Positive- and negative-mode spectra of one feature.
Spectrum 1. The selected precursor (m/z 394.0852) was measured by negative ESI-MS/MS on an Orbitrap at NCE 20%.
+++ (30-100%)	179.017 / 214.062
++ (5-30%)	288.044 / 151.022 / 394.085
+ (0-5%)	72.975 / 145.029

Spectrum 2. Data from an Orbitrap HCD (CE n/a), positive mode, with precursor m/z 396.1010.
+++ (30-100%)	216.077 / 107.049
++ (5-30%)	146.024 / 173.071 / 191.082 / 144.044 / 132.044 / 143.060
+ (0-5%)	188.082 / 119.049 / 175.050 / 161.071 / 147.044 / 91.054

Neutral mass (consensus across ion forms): 395.0925 from 394.0852 as [M-H]-, 395.0937 from 396.1010 as [M+H]+
FORMULA	C20H17N3O4S
FRAGMENTS	from the [M+H]+ precursor, 191.082 C10H11N2O2+, 173.071 C10H9N2O+, 144.044 C9H6NO+, 132.044 C8H6NO+, 107.049 C7H7O+
CLASS	Organoheterocyclic compounds > Diazanaphthalenes > Benzodiazines
SMILES	Cn1c(COc2ccc(CC3SC(=O)NC3=O)cc2)nc2ccccc2c1=O
NAME	Balaglitazone
